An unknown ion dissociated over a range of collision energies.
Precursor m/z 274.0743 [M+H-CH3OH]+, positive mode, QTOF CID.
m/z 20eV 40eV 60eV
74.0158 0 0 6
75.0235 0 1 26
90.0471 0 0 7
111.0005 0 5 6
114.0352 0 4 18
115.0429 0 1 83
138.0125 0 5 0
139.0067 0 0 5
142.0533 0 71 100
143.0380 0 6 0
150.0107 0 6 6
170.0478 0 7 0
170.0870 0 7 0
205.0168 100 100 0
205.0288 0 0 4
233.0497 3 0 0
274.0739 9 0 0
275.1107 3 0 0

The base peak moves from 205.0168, C10H6ClN2O+, at the lowest energy to 142.0533, C9H6N2+, at the highest.
1. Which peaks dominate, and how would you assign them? 205.0168 C10H6ClN2O+, 142.0533 C9H6N2+, 75.0235 C6H3+
2. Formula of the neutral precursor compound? C15H16ClN3O2
3. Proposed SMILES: c1(C(=O)NC2(COC)CC2)ccn(-c2ccc(Cl)cc2)n1
